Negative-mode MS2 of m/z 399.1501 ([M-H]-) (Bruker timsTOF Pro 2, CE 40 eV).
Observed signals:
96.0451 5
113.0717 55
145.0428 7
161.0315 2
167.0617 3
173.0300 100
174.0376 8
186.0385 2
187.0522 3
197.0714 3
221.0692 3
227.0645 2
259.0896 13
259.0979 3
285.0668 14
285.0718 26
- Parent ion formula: C20H23N4O3S-
- Fragmentation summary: 285.0718 C15H13N2O2S-, 259.0896 C14H15N2OS-, 113.0717 C5H9N2O-
- Molecular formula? C20H24N4O3S
- Rings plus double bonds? 11
- Deduced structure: NC(=O)C1CCCN1C(=O)Cc1sc(N2CCOCC2)nc1-c1ccccc1
